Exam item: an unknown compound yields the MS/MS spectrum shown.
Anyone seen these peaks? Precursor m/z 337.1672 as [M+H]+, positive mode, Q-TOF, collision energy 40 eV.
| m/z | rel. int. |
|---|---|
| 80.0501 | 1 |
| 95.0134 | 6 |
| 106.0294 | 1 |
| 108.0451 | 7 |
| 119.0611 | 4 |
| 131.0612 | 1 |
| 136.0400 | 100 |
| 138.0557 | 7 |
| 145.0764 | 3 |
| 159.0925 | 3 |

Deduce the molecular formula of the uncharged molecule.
C19H20N4O2
Does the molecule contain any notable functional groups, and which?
amide; methoxy; pyridine; piperidine
Output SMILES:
COc1ccc(C(=O)N2CCC(c3c[nH]c4ncccc34)CC2)cn1
